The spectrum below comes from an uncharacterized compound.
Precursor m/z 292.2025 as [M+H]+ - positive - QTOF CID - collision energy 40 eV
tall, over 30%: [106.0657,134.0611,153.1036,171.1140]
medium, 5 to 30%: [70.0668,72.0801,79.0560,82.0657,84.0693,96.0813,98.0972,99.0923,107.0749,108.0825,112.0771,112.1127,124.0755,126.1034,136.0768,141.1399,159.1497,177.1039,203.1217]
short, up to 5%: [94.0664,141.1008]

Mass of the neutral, [M+H]+ basis: 292.2025 - 1.0073 = 291.1952 Da
With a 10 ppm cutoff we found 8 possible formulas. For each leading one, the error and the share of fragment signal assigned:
C9H25N9S -0.5 ppm, 56%
C16H25N3O2 +1.9 ppm, 99%
C9H22FN9O +7.2 ppm, 64%
Highest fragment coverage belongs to C16H25N3O2, which deviates by +1.9 ppm and has RDBE 6.
The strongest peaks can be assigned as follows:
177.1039 C10H13N2O+, loss of C6H13NO
171.1140 C8H15N2O2+, loss of C8H11N
153.1036 C8H13N2O+, loss of C8H13NO
141.1399 C8H17N2+, loss of C8H9NO2
136.0768 C8H10NO+, loss of C8H16N2O
134.0611 C8H8NO+, loss of C8H18N2O
124.0755 C7H10NO+, loss of C9H16N2O
112.0771 C6H10NO+, loss of C10H16N2O
106.0657 C7H8N+, loss of C9H18N2O2
Cleavage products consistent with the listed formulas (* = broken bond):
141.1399 *C(CC)CN1CCN(*)CC1
136.0768 *C(=O)Cc1ccc(C)nc1
134.0611 *C(=O)Cc1ccc(C)nc1
106.0657 *Cc1ccc(C)nc1
Everything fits 1-[4-(2-hydroxybutyl)piperazin-1-yl]-2-(6-methylpyridin-3-yl)ethan-1-one, C16H25N3O2, SMILES CCC(O)CN1CCN(C(=O)Cc2ccc(C)nc2)CC1.
